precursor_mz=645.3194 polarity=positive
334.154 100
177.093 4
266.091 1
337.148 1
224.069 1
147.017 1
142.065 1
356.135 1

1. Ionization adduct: [2M+Na]+
2. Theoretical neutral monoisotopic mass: 311.1645
3. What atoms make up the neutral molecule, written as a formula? C15H22FN3O3
4. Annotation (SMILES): O=C(CCc1nc(C2CCCC2)no1)N1CC(F)CC1CO
5. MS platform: Bruker timsTOF Pro 2
6. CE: 20/40/60 eV combined
7. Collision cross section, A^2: 239.6
